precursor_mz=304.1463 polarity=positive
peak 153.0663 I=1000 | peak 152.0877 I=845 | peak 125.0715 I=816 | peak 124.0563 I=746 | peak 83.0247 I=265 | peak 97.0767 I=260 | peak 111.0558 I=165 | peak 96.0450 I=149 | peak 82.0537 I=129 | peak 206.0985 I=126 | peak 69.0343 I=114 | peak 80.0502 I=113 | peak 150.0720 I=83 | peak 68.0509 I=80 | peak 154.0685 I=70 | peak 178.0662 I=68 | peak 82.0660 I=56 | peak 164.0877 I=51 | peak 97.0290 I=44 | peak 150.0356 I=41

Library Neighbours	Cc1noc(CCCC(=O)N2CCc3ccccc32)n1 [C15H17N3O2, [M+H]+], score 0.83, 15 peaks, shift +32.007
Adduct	[M+H]+
Candidate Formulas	C16H18FN3O2 (+2.4 ppm), C15H23ClFNO2 (-3.7 ppm), C9H15F2N9O (+7.5 ppm); 27 CHNOPSFCl formulas within 10 ppm
Formula	C16H18FN3O2
Smiles	Cc1noc(CCCC(=O)N2CCCc3cc(F)ccc32)n1
Instrument	Bruker timsTOF Pro 2
Collision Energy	40 eV
Ccs	170.0
